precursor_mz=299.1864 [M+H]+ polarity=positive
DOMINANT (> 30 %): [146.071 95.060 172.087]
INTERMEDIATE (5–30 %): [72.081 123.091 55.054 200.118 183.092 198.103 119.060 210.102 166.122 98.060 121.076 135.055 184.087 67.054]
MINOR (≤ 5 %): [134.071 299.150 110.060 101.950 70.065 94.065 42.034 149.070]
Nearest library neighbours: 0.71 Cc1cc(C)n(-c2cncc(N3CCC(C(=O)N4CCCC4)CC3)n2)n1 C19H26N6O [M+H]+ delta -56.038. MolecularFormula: C17H22N4O. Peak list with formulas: 172.087 C10H10N3+, 146.071 C8H8N3+, 123.091 C7H11N2+, 95.060 C5H7N2+, 72.081 C4H10N+. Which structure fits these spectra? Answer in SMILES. C1CCN(C(=O)C2CCN(c3nc(C)ccc3C#N)CC2)C1. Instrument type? Orbitrap ID-X. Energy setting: 60% (normalized).
